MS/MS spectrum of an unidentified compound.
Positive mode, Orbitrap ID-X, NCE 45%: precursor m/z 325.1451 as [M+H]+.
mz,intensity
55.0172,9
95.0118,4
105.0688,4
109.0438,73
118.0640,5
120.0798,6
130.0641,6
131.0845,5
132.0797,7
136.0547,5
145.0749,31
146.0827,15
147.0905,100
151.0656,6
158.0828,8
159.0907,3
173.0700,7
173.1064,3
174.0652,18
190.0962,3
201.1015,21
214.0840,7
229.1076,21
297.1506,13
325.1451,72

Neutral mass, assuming [M+H]+: 325.1451 - 1.0073 = 324.1378 Da.
Within 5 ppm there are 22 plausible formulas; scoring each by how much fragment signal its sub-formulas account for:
C8H15F3N10O -1.3 ppm, 96%
C11H14F2N10 +2.2 ppm, 73%
C18H17FN4O -2.5 ppm, 99%
C13H20N6O2S +3.0 ppm, 77%
C18H17FN4O was retained as the molecular formula: -2.5 ppm, RDBE 12, best fragment agreement.
Assign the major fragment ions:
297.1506 C17H18FN4+, loss of carbon monoxide (CO)
229.1076 C12H13N4O+, loss of C6H5F
214.0840 C11H10N4O+, loss of C7H8F
120.0798 C8H10N+, loss of C10H8FN3O
118.0640 C8H8N+, loss of C10H10FN3O
109.0438 C7H6F+, loss of C11H12N4O; fluorobenzyl
105.0688 C8H9+, loss of C10H9FN4O
Final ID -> Cc1cccc(Nc2nc(=O)c(Cc3ccc(F)cc3)n[nH]2)c1C | C18H17FN4O
